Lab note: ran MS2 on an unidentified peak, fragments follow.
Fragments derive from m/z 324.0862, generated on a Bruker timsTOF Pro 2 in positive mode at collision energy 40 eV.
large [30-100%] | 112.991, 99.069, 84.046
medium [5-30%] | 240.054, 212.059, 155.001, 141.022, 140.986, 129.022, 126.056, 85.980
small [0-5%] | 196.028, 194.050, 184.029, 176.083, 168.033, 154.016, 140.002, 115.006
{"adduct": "[M+H]+", "formula": "C13H14ClN5O3", "smiles": "Cc1noc(C2C(C)OCCN2C(=O)c2ncncc2Cl)n1"}
